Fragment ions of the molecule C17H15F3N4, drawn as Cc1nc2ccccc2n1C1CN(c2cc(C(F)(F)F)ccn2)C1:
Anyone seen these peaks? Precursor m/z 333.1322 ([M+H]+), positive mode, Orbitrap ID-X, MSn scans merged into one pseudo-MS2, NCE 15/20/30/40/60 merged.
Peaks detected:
68.9946|3 [CF3+] / 75.0040|7 / 104.0130|5 / 126.0148|3 [C6H2F2N+] / 132.0679|2 [C8H8N2+] / 146.0211|8 [C6H3F3N+] / 159.0914|6 [C10H11N2+] / 164.0315|88 / 173.0320|6 [C7H4F3N2+] / 191.0425|8 / 201.0633|31 [C9H8F3N2+] / 333.1315|100 [C17H16F3N4+]
